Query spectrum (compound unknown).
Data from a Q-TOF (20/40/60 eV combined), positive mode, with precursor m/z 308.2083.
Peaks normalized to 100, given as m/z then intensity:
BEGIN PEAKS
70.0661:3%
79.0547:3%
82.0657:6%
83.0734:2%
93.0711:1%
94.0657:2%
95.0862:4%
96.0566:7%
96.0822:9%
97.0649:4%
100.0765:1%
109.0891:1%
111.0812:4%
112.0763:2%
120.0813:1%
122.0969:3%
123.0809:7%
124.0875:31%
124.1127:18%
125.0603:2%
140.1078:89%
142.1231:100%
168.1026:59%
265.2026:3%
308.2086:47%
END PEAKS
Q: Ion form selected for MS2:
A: [M+H]+
Q: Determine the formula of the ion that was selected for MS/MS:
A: C15H26N5O2+
Q: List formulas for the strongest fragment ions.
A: 168.1026 C9H14NO2+; 142.1231 C8H16NO+; 140.1078 C8H14NO+; 124.1127 C8H14N+; 124.0875 C6H10N3+; 123.0809 C8H11O+; 96.0822 C6H10N+; 96.0566 C4H6N3+
Q: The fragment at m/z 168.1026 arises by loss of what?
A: C6H12N4
Q: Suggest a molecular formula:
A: C15H25N5O2
Q: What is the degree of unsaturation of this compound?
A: 6
Q: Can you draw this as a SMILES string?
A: CCn1nc(C)c(CNC(=O)N2CCCC2C2CCCO2)n1
